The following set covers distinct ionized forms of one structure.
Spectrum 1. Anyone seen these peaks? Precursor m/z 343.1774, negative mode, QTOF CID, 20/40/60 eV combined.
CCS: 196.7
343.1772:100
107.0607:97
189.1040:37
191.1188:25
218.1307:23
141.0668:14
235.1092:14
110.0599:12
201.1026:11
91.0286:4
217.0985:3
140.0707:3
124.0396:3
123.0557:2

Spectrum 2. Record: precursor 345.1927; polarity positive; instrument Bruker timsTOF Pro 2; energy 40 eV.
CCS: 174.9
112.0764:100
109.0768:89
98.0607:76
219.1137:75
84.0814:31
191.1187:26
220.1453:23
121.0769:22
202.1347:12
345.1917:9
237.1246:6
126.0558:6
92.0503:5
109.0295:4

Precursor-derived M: 344.1847 from 343.1774 as [M-H]-; 344.1854 from 345.1927 as [M+H]+.
Formula: C18H24N4O3
Fragments: from the [M+H]+ precursor, 219.1137 C12H15N2O2+; 112.0764 C6H10NO+; 109.0768 C6H9N2+; 98.0607 C5H8NO+; 84.0814 C5H10N+
Smiles: Cc1cccc(NC(=O)C2CCCN(C(=O)C3CCCC(=O)N3)C2)n1
